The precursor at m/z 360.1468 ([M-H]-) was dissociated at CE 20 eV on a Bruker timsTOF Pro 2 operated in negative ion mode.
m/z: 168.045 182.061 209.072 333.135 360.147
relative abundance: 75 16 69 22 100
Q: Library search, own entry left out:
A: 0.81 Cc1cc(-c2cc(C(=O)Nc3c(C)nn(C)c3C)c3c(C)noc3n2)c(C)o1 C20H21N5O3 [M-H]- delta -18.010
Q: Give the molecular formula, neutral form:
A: C20H19N5O2
Q: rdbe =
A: 14
Q: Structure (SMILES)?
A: Cc1noc2nc(-c3ccccc3)cc(C(=O)NCCCn3cccn3)c12
